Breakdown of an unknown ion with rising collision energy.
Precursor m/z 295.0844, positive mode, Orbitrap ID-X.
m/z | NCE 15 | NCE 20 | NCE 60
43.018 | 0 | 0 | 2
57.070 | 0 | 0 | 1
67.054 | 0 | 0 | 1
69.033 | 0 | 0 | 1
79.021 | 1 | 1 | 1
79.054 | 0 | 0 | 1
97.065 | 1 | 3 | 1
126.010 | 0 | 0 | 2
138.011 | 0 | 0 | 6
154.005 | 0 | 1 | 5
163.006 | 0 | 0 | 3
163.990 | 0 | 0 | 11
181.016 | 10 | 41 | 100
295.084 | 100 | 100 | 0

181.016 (C8H6ClN2O+) becomes the base peak at high energy, while 295.084 (C14H16ClN2O3+) holds that role at low energy.
In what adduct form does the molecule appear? [M+H]+
Note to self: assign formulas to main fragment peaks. 181.016 C8H6ClN2O+; 163.990 C8H3ClNO+
Anyone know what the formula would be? C14H15ClN2O3
SMILES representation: O=c1c2ccc(Cl)cc2ncn1CC1(O)CCCOC1
